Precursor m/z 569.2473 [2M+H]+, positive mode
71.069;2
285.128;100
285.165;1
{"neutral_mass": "284.1195", "formula": "C13H20N2O3S", "instrument": "Bruker timsTOF Pro 2", "collision_energy": "20 eV", "ccs": "225.8"}
